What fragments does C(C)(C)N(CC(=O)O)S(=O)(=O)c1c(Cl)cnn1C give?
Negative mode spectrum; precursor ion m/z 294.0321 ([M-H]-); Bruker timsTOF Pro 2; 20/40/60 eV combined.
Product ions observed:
# M/Z	INTENSITY	assignment
115.007	100
178.969	59	C4H4ClN2O2S-
236.027	50	C7H11ClN3O2S-
87.996	45
72.973	17
294.032	12	C9H13ClN3O4S-
